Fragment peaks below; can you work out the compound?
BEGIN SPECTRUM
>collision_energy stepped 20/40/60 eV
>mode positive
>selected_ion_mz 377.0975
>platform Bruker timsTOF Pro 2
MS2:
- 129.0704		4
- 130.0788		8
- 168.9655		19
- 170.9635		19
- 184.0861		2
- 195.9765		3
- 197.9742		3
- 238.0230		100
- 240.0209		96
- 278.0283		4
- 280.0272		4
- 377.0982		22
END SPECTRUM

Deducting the [M+H]+ adduct from the precursor gives 377.0975 - 1.0073 = 376.0902 Da.
The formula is C17H21BrN4O (+0.9 ppm, RDBE 9).
Formulas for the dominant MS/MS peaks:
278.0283 C12H13BrN3+, loss of C5H9NO
238.0230 C11H13BrN+, loss of C6H9N3O
195.9765 C8H7BrN+, loss of C9H15N3O
168.9655 C7H6Br+, loss of C10H16N4O
Bond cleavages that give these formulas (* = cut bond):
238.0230 *C(c1cccc(Br)c1)N1CCCC1
168.9655 *C(*)c1cccc(Br)c1
Identity: 2-(3-bromophenyl)-N-(1,3-dimethyl-1H-pyrazol-5-yl)-2-(pyrrolidin-1-yl)acetamide, C17H21BrN4O, structure Cc1cc(NC(=O)C(c2cccc(Br)c2)N2CCCC2)n(C)n1.
